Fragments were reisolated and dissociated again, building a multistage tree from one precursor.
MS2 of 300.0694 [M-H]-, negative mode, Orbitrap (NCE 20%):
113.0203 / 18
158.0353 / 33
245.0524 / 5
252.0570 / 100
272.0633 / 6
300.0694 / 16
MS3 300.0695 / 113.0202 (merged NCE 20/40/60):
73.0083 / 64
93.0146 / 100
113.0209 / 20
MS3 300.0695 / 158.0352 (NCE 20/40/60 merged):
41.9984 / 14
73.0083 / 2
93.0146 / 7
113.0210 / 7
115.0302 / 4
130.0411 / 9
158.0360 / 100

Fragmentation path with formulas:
C14H8F2N5O-, minus C8H5N5O gives C6H3F2-
What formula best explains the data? C14H9F2N5O
What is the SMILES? O=C(Nc1ccc(-n2cnnn2)cc1)c1ccc(F)cc1F
Which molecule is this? 2,4-difluoro-N-[4-(1H-tetrazol-1-yl)phenyl]benzamide
